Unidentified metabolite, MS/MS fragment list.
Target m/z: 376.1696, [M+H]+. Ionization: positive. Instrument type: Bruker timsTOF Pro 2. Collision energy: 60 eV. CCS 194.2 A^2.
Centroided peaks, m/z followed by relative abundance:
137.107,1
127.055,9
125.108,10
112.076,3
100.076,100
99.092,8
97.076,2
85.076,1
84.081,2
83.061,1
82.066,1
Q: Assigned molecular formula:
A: C19H25N3O3S
Q: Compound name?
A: N-methyl-4-[4-(naphthalene-2-sulfonyl)piperazin-1-yl]butanamide
Q: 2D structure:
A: CNC(=O)CCCN1CCN(S(=O)(=O)c2ccc3ccccc3c2)CC1
